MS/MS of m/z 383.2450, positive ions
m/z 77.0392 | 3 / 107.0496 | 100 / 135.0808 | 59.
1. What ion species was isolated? [M+H]+
2. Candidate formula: C22H30N4O2
3. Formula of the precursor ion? C22H31N4O2+
4. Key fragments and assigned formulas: 135.0808 C9H11O+; 107.0496 C7H7O+
5. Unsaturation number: 10
6. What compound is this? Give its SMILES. CCOc1ccc(CN2CCCC(N(Cc3cncnc3)C(C)=O)CC2)cc1
7. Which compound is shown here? N-{1-[(4-ethoxyphenyl)methyl]azepan-4-yl}-N-[(pyrimidin-5-yl)methyl]acetamide
8. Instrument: Bruker timsTOF Pro 2
9. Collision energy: 40 eV
10. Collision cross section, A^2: 198.1
